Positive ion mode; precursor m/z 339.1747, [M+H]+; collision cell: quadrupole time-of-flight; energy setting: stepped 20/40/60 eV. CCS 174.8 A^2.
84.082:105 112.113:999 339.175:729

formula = C17H26N2O3S
smiles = c1cc(S(C)(=O)=O)ccc1CCNC(=O)C1CCCCN1CC
name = 1-ethyl-N-[2-(4-methanesulfonylphenyl)ethyl]piperidine-2-carboxamide
